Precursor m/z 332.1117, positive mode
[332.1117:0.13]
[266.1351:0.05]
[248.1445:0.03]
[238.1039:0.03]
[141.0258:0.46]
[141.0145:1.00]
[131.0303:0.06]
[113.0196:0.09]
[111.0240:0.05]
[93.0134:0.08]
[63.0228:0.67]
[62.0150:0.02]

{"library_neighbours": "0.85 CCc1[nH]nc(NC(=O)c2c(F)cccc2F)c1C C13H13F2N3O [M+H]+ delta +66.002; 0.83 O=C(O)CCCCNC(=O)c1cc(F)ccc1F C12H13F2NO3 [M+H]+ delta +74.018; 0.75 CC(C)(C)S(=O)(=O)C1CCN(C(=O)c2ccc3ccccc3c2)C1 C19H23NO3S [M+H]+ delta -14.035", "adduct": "[M+H]+", "formula": "C15H19F2NO3S", "fragments": "266.1351 C15H18F2NO+, 248.1445 C15H19FNO+, 141.0145 C7H3F2O+, 113.0196 C6H3F2+, 93.0134 C6H2F+", "smiles": "CCCCN(C(=O)c1c(F)cccc1F)C1CCS(=O)(=O)C1", "instrument": "Orbitrap ID-X, MSn scans merged into one pseudo-MS2", "collision_energy": "merged NCE 20/30/40/60"}
